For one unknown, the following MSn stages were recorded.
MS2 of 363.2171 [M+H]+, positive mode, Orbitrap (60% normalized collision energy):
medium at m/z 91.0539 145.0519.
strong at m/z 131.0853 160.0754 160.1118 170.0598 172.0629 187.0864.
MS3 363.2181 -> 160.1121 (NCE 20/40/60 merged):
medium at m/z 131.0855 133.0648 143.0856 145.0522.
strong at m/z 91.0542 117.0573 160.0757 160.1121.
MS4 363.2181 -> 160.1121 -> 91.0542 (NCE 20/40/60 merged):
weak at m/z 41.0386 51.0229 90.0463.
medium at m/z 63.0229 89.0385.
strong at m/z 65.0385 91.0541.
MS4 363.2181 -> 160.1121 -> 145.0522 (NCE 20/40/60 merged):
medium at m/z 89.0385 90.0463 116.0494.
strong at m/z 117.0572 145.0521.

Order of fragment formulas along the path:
C22H27N4O+ -(C11H13N3O)-> C11H14N+ -(C4H7N)-> C7H7+
Formula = C22H26N4O
Smiles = COc1ccc(-c2[nH]ncc2CN2CC(CN)C(c3ccccc3)C2)cc1
